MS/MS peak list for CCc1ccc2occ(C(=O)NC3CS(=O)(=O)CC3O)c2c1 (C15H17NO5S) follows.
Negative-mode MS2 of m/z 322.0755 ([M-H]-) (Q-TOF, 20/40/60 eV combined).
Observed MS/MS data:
Big peaks [over 30%]: 78.9865 [CH3O2S-] 145.0664 [C10H9O-] 187.0767 [C12H11O2-] 242.0825 [C14H12NO3-] | Mid-size peaks [5 to 30%]: 63.9632 [O2S-] 130.0425 [C9H6O-] 214.0888 [C13H12NO2-] | Small peaks [up to 5%]: 159.0807 172.0535 [C11H8O2-] 199.0760 [C13H11O2-] 212.0715 [C13H10NO2-] 227.0573 304.0642 [C15H14NO4S-] 322.0739 [C15H16NO5S-]
